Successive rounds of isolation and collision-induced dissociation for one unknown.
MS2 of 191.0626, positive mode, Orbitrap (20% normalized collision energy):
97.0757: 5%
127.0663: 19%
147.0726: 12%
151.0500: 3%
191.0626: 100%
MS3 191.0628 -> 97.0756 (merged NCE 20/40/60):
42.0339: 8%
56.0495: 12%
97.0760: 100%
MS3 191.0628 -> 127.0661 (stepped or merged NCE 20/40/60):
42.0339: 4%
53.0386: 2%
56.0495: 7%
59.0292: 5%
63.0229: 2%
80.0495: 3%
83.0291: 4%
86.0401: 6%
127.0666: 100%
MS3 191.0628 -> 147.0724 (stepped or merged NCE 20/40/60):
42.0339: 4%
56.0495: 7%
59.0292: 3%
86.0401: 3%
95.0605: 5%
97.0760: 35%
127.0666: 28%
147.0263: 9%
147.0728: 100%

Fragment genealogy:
C7H9F2N2O2+ -(C2F2O2)-> C5H9N2+
C7H9F2N2O2+ -(CHFO2)-> C6H8FN2+
C7H9F2N2O2+ -(CO2)-> C6H9F2N2+
Adduct	[M+H]+
Formula	C7H8F2N2O2
Smiles	Cc1nn(C)c(C(F)F)c1C(=O)O
